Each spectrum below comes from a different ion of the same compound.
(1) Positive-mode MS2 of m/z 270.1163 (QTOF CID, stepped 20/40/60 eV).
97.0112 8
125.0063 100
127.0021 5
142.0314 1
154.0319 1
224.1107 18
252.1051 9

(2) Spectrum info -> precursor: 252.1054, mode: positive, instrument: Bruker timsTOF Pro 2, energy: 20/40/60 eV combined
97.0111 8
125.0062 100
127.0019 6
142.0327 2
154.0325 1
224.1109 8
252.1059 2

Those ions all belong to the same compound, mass 269.1090 from 270.1163 as [M+H]+, 269.1087 from 252.1054 as [M+H-H2O]+.
FORMULA	C13H19NO3S
FRAGMENTS	from the [M+H]+ precursor, 252.1051 C13H18NO2S+, 224.1107 C12H18NOS+, 125.0063 C6H5OS+, 97.0112 C5H5S+
SMILES	c1cc(C)c(C(=O)NCC(CC)(CC)C(=O)O)s1
